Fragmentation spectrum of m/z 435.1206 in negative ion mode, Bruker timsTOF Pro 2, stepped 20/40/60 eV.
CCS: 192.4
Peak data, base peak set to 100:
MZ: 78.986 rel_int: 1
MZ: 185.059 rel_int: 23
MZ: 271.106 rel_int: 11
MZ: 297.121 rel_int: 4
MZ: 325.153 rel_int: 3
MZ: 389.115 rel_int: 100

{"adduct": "[M+HCOO]-", "neutral_mass": "390.1225", "formula": "C17H21F3N2O3S", "precursor_ion": "C18H22F3N2O5S-", "neutral_losses": "CH2O2 (formic acid from the adduct) to 389.115", "smiles": "O=C(NCCN1CCS(=O)(=O)CC1)C1(c2ccc(C(F)(F)F)cc2)CC1"}
